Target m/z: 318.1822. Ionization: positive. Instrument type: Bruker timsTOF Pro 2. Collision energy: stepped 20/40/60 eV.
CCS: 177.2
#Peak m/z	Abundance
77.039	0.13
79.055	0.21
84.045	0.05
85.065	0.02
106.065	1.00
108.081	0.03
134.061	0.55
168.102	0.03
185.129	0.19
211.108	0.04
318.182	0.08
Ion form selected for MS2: [M+H]+
What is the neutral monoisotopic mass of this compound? 317.1739
Formulas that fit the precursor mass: C12H26F3N3OS (+0.2 ppm), C17H23N3O3 (+3.1 ppm), C12H24ClN7O (+5.8 ppm), C12H21F2N7O (-8.3 ppm), C22H23NO (-9.6 ppm); 23 CHNOPSFCl formulas within 10 ppm
Formula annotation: C17H23N3O3
Predicted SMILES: O=C1CCC(NC(=O)c2[nH]ccc2C2CC2)C(C2CCCO2)N1
